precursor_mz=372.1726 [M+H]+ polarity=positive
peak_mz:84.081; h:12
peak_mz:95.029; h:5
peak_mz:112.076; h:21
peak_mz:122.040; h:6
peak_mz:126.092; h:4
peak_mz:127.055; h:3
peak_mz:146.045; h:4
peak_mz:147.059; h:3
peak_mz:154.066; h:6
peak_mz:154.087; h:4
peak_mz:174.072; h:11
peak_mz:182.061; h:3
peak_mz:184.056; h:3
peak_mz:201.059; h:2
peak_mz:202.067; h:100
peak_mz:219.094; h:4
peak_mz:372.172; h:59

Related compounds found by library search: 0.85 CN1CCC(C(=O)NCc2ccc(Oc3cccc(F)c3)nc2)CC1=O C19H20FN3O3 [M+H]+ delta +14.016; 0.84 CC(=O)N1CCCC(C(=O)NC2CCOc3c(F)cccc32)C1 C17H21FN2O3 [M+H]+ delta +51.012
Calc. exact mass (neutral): 371.1645
Formula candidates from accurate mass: C22H26ClNO2 (+0.3 ppm), C14H28Cl2FN5O (-0.5 ppm), C11H24F2N7O3P (+1.9 ppm), C20H22FN3O3 (+2.2 ppm), C28H21N (-5.6 ppm); 72 CHNOPSFCl formulas within 10 ppm
Elemental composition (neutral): C20H22FN3O3
Q: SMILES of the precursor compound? CC(=O)N1CCCC(C(=O)NCc2ccc(Oc3cccc(F)c3)nc2)C1
Instrument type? Bruker timsTOF Pro 2
Energy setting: 20/40/60 eV combined
Collision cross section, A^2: 184.2
